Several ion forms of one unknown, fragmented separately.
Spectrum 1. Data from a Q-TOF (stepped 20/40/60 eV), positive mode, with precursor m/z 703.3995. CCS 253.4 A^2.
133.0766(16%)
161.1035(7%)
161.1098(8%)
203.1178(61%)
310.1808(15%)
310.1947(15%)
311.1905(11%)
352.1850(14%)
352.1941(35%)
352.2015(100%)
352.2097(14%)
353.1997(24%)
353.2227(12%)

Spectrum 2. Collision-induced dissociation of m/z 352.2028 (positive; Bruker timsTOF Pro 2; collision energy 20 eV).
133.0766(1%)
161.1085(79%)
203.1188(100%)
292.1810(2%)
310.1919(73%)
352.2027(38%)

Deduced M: 351.1961 from 703.3995 as [2M+H]+; 351.1955 from 352.2028 as [M+H]+.
{"formula": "C21H25N3O2", "fragments": "from the [M+H]+ precursor, 310.1919 C19H24N3O+; 203.1188 C12H15N2O+; 161.1085 C10H13N2+", "smiles": "CC(=O)N1CCCN(CC(=O)Nc2ccc(C)c(C)c2)c2ccccc21"}
